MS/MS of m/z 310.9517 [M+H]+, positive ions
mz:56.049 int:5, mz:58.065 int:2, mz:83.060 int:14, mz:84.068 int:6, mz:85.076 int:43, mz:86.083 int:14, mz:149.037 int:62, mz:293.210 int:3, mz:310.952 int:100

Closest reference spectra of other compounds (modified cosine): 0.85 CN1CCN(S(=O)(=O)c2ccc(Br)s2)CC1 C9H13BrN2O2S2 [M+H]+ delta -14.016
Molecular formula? C8H11BrN2O2S2
Substructures: secondary amine, sulfonamide, piperazine, thiophene, aryl bromide
Q: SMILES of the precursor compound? c1cc(S(=O)(=O)N2CCNCC2)sc1Br
Which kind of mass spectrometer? Orbitrap ID-X
CE: NCE 20
